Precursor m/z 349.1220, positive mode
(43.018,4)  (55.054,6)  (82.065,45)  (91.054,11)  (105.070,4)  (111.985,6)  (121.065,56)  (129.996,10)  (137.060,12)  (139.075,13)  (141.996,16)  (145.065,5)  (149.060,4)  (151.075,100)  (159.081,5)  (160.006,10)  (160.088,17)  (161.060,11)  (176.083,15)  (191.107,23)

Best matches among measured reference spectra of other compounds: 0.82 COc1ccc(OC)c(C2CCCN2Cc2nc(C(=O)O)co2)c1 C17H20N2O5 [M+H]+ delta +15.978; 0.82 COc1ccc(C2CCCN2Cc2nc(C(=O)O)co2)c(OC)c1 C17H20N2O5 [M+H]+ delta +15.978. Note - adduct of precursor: [M+H]+. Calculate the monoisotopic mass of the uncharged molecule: 348.1144. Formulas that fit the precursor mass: C9H22ClFN6O3S (+0.2 ppm), C17H20N2O4S (+1.0 ppm), C14H21FN2O5S (-2.3 ppm), C14H24ClF3O2S (+2.8 ppm); 49 CHNOPSFCl formulas within 5 ppm. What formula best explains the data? C17H20N2O4S. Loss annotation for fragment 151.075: C8H10N2O2S. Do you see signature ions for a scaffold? 91.054 = benzyl/tropylium. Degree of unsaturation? 9. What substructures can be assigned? carboxylic acid, methoxy, tertiary amine, benzene ring, pyrrolidine, thiazole. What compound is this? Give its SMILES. COc1ccc(C2CCCN2Cc2nc(C(=O)O)cs2)c(OC)c1. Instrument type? Orbitrap ID-X. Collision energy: NCE 60.
